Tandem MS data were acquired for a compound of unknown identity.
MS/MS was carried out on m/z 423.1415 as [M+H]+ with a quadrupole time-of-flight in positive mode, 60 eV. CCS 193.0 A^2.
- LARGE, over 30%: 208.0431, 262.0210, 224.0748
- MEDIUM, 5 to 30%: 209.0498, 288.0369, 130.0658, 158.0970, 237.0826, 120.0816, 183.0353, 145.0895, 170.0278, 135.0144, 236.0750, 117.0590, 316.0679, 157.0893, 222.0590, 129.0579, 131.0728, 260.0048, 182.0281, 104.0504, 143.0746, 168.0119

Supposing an [M+H]+ ion, M works out to 423.1415 - 1.0073 = 422.1342 Da.
Accurate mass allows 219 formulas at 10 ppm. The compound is C20H26N2O4S2 (+2.0 ppm, 9 rings plus double bonds).
Sub-formulas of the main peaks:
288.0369 C11H14NO4S2+, loss of C9H13N
262.0210 C9H12NO4S2+, loss of C11H15N
237.0826 C12H15NO2S+, loss of C8H12NO2S
224.0748 C11H14NO2S+, loss of C9H13NO2S
208.0431 C10H10NO2S+, loss of C10H17NO2S
158.0970 C11H12N+, loss of C9H15NO4S2
130.0658 C9H8N+, loss of C11H19NO4S2
This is N-{[1-(2,4-dimethanesulfonylphenyl)pyrrolidin-2-yl]methyl}-N-methylaniline (C20H26N2O4S2): CN(CC1CCCN1c1ccc(S(C)(=O)=O)cc1S(C)(=O)=O)c1ccccc1
A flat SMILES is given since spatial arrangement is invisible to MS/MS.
